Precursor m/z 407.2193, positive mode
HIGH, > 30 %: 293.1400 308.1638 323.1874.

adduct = [M+H]+
formula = C22H26N6O2
class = Organoheterocyclic compounds > Azoles
groups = methoxy; benzene ring; pyrazole; pyrimidine
smiles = CCC(Nc1cc(C)nc2c(-c3ccc(OC)cc3C)c(C)nn12)c1nc(C)no1
name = Verucerfont
instrument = Orbitrap ID-X
collision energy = NCE 60
